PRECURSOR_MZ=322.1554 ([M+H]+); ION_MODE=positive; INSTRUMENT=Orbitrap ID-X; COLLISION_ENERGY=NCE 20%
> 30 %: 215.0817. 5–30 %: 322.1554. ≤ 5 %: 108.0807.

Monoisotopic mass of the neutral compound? 321.1477
Candidate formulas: C19H19N3O2 (+1.2 ppm), C14H22F3N3S (-1.6 ppm), C14H20ClN7 (+3.9 ppm), C18H24ClNO2 (-4.5 ppm); 18 CHNOPSFCl formulas within 5 ppm
What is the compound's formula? C19H19N3O2
Structure, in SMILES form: CN(CCNC(=O)c1cc(=O)[nH]c2ccccc12)c1ccccc1
